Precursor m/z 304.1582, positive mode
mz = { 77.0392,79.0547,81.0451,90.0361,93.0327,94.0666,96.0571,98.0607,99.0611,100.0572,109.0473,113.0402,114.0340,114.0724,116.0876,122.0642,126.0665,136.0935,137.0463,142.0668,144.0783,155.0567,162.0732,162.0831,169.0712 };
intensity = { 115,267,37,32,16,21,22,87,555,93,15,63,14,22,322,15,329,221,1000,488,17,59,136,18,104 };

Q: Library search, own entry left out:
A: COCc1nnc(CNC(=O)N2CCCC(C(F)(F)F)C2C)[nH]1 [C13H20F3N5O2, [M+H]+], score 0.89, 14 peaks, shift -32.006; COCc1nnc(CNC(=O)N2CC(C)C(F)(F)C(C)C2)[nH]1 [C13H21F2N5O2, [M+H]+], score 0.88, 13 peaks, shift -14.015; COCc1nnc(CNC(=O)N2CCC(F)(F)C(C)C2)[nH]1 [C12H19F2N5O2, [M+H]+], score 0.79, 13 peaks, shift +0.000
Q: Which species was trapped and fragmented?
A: [M+H]+
Q: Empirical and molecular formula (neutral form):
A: C12H19F2N5O2
Q: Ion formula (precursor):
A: C12H20F2N5O2+
Q: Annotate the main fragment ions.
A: 142.0668 C7H9FNO+; 137.0463 C5H5N4O+; 126.0665 C5H8N3O+; 116.0876 C6H11FN+; 99.0611 C6H8F+
Q: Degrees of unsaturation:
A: 5
Q: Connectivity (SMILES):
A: COCc1nnc(CNC(=O)N2CCC(F)(F)CC2C)[nH]1
Q: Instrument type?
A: Bruker timsTOF Pro 2
Q: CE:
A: 40 eV
Q: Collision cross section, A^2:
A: 170.9
